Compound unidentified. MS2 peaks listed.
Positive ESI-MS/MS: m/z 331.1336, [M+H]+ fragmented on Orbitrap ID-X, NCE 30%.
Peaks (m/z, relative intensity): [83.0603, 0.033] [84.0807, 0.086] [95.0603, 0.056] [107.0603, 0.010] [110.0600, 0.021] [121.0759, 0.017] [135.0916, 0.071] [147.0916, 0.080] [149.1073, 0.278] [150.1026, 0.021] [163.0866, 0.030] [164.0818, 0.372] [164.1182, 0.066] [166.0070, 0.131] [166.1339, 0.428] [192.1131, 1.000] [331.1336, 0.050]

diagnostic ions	84.0807 = tetrahydropyridinium (piperidine type)
formula	C15H18N6OS
rdbe	10
smiles	N1(C(=O)Nc2snc(C)c2C#N)CCC(c2cnn(C)c2)CC1
